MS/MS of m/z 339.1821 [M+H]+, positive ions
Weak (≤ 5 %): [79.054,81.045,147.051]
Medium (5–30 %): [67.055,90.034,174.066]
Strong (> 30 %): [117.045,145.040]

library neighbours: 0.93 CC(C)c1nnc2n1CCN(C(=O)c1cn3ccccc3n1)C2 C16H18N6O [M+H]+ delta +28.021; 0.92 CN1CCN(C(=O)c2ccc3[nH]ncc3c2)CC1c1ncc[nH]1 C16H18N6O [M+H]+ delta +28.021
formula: C19H22N4O2
fragments: 174.066 C9H8N3O+; 145.040 C8H5N2O+; 117.045 C7H5N2+; 90.034 C6H4N+; 67.055 C5H7+
smiles: O=C(CC1C=CCC1)N1CCN(C(=O)c2ccc3[nH]cnc3c2)CC1
instrument: Bruker timsTOF Pro 2
collision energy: 60 eV
ccs: 189.9
